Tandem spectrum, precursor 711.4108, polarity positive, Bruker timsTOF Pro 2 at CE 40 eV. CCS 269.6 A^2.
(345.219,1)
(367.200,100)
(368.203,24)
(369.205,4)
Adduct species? [2M+Na]+
Uncharged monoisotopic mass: 344.2100
Formula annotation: C20H28N2O3
